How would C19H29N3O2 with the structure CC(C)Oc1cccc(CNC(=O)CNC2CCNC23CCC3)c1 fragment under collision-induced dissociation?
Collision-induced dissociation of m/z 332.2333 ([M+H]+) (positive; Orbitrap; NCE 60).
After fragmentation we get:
55.0540 (3);
67.0539 (5);
68.0492 (5);
69.0570 (2);
69.0696 (9);
79.0539 (3);
81.0695 (14);
82.0648 (34);
91.0539 (4);
93.0696 (6);
95.0488 (2);
107.0488 (12);
108.0805 (3);
110.0961 (100);
149.0958 (4)
